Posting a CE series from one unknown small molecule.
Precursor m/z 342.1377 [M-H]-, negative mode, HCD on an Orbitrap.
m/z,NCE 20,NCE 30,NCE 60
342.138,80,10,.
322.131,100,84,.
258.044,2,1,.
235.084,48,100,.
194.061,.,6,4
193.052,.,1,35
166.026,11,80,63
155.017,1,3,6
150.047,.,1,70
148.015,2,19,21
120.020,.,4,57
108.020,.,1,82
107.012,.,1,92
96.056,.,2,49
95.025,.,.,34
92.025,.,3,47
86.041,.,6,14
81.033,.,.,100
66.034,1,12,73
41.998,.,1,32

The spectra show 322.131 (C14H17FN5O3-) as the strongest signal at low energy, with 81.033 (C3H3N3-) taking its place at high energy.
Formula	C14H19F2N5O3
Smiles	O=C(Cn1cc(NC(=O)N2CCC(F)(F)C2)cn1)N1CCOCC1
